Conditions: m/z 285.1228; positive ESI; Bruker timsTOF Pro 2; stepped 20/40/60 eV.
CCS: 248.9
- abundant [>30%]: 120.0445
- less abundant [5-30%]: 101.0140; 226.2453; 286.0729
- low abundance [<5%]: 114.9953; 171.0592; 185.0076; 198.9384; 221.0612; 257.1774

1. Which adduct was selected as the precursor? [M+H]+
2. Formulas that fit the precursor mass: C14H18F2N2S (-1.2 ppm), C16H16N2O3 (-2.0 ppm), C7H18FN6O3P (-2.4 ppm), C14H15F3N2O (+6.6 ppm), C8H17FN4O6 (+8.1 ppm); 29 CHNOPSFCl formulas within 10 ppm
3. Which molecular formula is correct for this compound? C16H16N2O3
4. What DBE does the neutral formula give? 10
5. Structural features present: amide; methoxy; benzene ring
6. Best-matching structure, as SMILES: COCC(=O)Nc1ccc(C(=O)Nc2ccccc2)cc1
